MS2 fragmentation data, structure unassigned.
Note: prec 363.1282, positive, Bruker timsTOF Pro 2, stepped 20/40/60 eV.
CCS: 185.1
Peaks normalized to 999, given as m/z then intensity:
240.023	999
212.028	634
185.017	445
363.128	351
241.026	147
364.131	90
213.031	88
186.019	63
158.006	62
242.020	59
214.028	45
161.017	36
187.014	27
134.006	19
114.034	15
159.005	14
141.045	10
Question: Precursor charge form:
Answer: [M+H]+
Question: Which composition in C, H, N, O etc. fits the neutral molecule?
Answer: C20H18N4OS
Question: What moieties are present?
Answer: amide; benzene ring; pyrrolidine; thiazole
Question: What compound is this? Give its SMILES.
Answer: O=C(c1nccnc1-c1nc2ccccc2s1)N1CC2CC=CCC2C1
